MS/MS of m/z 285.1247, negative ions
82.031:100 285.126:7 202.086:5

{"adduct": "[M-H]-", "neutral_mass": "286.1317", "formula": "C16H18N2O3", "fragments": "202.086 C12H12NO2-, 82.031 C4H4NO-", "smiles": "c1ccc(CN2CCCC2c2cc(C)on2)c(C(=O)O)c1", "instrument": "Bruker timsTOF Pro 2", "collision_energy": "20 eV", "ccs": "248.3"}
